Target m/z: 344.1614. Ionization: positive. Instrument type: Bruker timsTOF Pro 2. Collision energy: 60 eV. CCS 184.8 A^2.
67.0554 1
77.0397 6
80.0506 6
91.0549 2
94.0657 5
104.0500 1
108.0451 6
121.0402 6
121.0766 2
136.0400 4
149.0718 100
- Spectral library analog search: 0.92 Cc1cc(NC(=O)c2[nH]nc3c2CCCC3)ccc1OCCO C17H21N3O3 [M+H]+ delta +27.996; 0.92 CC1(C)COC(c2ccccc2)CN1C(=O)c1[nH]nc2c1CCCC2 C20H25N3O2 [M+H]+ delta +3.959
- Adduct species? [M+H]+
- Give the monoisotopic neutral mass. 343.1532
- Formula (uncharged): C18H21N3O4
- Precursor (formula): C18H22N3O4+
- Assign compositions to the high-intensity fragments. 149.0718 C8H9N2O+; 121.0402 C6H5N2O+; 77.0397 C6H5+
- Compound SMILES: C(=O)(O)c1ccc(OC(C)C)c(NC(=O)c2n[nH]c3c2CCCC3)c1
